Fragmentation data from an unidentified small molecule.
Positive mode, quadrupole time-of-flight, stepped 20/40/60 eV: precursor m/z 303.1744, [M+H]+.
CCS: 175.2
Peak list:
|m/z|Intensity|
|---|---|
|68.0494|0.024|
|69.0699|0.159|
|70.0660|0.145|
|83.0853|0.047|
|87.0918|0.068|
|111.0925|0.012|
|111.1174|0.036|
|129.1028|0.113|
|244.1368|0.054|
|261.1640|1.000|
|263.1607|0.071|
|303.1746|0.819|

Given [M+H]+, one obtains M = 303.1744 - 1.0073 = 302.1671 Da.
Within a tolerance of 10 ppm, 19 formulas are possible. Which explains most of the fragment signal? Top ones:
C22H22O +0.2 ppm, 69%
C12H20F2N6O +1.5 ppm, 85%
C14H26N2O3S +2.3 ppm, 85%
C15H19FN6 +5.3 ppm, 75%
Equally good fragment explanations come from C14H26N2O3S and C12H20F2N6O. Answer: C14H26N2O3S, with +2.3 ppm error and RDBE 3.
Major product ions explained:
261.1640 C12H25N2O2S+, loss of ketene (C2H2O)
244.1368 C12H22NO2S+, loss of C2H5NO
129.1028 C6H13N2O+, loss of C8H14O2S
111.1174 C8H15+, loss of C6H12N2O3S
87.0918 C4H11N2+, loss of C10H16O3S
83.0853 C6H11+, loss of C8H16N2O3S
70.0660 C4H8N+, loss of C10H19NO3S; pyrrolinium (proline/pyrrolidine immonium)
69.0699 C5H9+, loss of C9H18N2O3S
Possible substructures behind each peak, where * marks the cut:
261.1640 *NC1CCN(S(=O)(=O)CCC2CCCCC2)C1
244.1368 *C1CCN(S(=O)(=O)CCC2CCCCC2)C1
129.1028 *N1CCC(NC(C)=O)C1
111.1174 *CCC1CCCCC1
Best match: CC(=O)NC1CCN(S(=O)(=O)CCC2CCCCC2)C1 [C14H26N2O3S]
